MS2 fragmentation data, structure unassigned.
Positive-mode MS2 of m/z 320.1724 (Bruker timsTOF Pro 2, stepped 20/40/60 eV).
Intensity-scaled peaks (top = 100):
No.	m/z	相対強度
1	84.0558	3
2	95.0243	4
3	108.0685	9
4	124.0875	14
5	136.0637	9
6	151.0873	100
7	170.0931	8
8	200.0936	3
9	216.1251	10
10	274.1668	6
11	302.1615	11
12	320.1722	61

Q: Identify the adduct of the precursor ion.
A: [M+H]+
Q: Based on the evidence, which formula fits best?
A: C15H21N5O3
Q: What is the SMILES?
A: CC(C)(C)c1cc(C(=O)Nc2ccn(C(C)(C)C(=O)O)n2)[nH]n1
